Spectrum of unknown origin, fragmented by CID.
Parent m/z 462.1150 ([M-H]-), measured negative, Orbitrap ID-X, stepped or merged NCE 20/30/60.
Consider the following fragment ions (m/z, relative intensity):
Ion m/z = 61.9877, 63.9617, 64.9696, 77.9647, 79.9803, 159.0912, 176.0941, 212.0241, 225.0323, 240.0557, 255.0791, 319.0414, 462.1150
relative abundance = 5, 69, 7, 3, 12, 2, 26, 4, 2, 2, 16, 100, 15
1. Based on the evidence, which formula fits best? C21H25N3O5S2
2. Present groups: methoxy, aniline nitrogen, sulfonamide, benzene ring, indole
3. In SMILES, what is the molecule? c12ccccc1c(CCNS(=O)(=O)c1cc(N3CCCCS3(=O)=O)ccc1OC)c[nH]2
